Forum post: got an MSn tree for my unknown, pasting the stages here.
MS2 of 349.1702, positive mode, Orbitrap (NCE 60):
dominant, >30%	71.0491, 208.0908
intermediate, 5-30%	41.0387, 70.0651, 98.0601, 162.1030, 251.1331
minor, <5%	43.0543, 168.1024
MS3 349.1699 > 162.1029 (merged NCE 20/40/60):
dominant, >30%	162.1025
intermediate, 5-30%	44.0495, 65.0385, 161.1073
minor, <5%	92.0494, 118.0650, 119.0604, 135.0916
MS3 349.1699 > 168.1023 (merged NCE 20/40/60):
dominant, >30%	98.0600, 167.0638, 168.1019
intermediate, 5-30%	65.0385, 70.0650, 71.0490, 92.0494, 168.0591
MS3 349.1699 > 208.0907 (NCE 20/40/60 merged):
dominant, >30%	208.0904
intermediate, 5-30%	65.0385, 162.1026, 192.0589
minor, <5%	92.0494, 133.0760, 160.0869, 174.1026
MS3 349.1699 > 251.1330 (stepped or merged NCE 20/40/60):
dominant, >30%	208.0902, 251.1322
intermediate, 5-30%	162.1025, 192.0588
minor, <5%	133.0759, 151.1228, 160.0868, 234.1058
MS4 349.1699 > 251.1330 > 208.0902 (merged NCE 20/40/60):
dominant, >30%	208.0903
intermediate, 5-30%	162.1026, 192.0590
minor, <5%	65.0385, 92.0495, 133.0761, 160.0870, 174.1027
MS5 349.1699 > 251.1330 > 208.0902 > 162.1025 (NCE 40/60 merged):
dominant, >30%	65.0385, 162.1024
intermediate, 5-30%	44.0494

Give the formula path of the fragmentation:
C17H25N4O2S+ -(C8H13NO2S)-> C9H12N3+
C17H25N4O2S+ -(C8H11N3S)-> C9H14NO2+
C17H25N4O2S+ -(C7H11NO2)-> C10H14N3S+
C17H25N4O2S+ -(C5H6O2)-> C12H19N4S+ -(C2H5N)-> C10H14N3S+ -(CH2S)-> C9H12N3+
Adduct	[M+H]+
Formula	C17H24N4O2S
Smiles	CSc1nc(C2CC2)cc(N2CCN(C(=O)C3CCCO3)CC2)n1
